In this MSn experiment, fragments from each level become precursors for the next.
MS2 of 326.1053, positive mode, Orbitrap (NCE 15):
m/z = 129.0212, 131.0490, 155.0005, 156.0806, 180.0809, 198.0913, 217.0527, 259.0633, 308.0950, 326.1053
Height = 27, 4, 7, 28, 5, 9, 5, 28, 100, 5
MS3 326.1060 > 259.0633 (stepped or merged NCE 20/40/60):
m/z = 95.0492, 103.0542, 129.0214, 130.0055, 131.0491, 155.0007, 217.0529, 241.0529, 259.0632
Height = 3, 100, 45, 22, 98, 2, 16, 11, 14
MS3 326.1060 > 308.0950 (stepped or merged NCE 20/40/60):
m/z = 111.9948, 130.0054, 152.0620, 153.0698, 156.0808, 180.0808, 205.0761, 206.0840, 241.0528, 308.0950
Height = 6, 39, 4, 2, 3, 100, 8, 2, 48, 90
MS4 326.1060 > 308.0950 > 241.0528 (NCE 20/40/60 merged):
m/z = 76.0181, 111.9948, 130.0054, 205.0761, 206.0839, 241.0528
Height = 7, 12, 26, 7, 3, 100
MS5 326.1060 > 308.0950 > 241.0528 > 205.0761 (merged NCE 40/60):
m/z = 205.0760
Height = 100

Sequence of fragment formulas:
C18H17ClN3O+ -(C4H5N)-> C14H12ClN2O+
C18H17ClN3O+ -(H2O)-> C18H15ClN3+ -(C4H5N)-> C14H10ClN2+ -(ClH)-> C14H9N2+
Question: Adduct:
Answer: [M+H]+
Question: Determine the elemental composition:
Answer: C18H16ClN3O
Question: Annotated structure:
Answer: O=C(CC(c1ccccc1)n1cccc1)Nc1ccc(Cl)cn1
Question: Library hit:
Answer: N-(5-chloropyridin-2-yl)-3-phenyl-3-(1H-pyrrol-1-yl)propanamide
